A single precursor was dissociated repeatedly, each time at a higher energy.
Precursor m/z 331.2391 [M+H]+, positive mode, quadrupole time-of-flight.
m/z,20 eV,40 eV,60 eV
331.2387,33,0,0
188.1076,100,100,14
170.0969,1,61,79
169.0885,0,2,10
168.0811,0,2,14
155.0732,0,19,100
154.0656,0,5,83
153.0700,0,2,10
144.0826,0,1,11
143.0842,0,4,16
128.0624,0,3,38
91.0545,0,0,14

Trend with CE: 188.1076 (C12H14NO+) dominant early, 155.0732 (C11H9N+) dominant late.
{"fragments": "188.1076 C12H14NO+; 170.0969 C12H12N+; 169.0885 C12H11N+; 168.0811 C12H10N+; 155.0732 C11H9N+; 154.0656 C11H8N+; 144.0826 C10H10N+; 143.0842 C11H11+", "formula": "C20H30N2O2", "smiles": "COC1CCN(C(=O)c2cc(C)ccc2N2CCCC2)CC1(C)C"}
